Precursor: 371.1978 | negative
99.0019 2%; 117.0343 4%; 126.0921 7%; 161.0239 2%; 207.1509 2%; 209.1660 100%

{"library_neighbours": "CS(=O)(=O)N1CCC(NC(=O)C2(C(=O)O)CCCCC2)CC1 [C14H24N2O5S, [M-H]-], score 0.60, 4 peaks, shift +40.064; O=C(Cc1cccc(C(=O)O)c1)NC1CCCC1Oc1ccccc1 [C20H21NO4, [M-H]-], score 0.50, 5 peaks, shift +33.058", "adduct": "[M-H]-", "formula": "C21H28N2O4", "precursor_ion": "C21H27N2O4-", "groups": "carboxylic acid, amide, benzene ring, piperidine", "smiles": "O=C(O)c1ccc(CC(=O)N2CCC(NC(=O)C3CCCCC3)CC2)cc1", "instrument": "Orbitrap ID-X", "collision_energy": "NCE 45%"}
